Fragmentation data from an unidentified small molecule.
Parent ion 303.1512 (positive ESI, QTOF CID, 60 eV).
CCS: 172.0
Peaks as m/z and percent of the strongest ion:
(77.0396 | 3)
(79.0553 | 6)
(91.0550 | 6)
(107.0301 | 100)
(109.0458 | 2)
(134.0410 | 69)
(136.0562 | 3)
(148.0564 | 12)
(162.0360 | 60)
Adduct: [M+H]+
Formula: C17H19FN2O2
Smiles: C1COC2CCCC12CNC(=O)c1cc2c(F)cccc2[nH]1
